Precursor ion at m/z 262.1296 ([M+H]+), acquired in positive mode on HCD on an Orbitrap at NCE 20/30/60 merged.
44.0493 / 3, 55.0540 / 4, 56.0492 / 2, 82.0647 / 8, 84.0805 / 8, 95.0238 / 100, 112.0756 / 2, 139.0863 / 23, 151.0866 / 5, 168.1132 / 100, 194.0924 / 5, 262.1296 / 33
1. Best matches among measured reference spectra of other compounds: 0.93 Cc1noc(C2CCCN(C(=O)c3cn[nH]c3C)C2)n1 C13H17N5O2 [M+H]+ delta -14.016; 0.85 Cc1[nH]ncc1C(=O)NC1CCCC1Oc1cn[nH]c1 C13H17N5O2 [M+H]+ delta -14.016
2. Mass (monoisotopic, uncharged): 261.1226
3. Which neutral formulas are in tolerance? C12H23NOS2 (+0.8 ppm), C12H15N5O2 (-1.0 ppm), C7H15F4N5O (+4.0 ppm); 7 CHNOPSFCl formulas within 5 ppm
4. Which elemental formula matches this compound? C12H15N5O2
5. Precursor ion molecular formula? C12H16N5O2+
6. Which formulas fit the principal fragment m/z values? 168.1132 C8H14N3O+; 139.0863 C7H11N2O+; 95.0238 C4H3N2O+
7. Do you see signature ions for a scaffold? 84.0805 = tetrahydropyridinium (piperidine type)
8. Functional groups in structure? amide, piperidine, pyrazole
9. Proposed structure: Cc1noc(C2CCCN(C(=O)c3cn[nH]c3)C2)n1
